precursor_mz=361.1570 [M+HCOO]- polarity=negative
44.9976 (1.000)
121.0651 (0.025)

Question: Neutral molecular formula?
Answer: C18H21FN2O2
Question: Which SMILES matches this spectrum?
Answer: Cc1cc(C)cc(OCCNC(=O)NCc2ccc(F)cc2)c1
Question: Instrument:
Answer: Orbitrap ID-X
Question: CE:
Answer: 60% (normalized)
